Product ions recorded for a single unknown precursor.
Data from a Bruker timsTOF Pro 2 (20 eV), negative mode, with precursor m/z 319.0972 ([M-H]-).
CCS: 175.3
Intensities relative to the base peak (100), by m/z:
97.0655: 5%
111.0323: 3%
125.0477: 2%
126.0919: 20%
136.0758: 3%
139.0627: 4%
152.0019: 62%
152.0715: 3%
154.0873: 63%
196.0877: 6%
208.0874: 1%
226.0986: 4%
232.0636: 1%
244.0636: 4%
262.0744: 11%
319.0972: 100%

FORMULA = C15H17ClN4O2
SMILES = CNC(=O)C12CCOCC1CN(c1nccc(C#N)c1Cl)C2
